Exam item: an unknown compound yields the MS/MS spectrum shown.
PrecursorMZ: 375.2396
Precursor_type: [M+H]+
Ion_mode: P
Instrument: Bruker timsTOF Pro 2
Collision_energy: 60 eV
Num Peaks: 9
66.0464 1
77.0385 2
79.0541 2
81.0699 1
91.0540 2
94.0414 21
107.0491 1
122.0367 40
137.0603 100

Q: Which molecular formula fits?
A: C20H30N4O3
Q: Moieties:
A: methoxy; tertiary amine; benzene ring; piperazine
Q: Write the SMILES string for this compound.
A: CCc1nc(CN2CCN(Cc3ccc(OC(C)C)c(OC)c3)CC2)no1
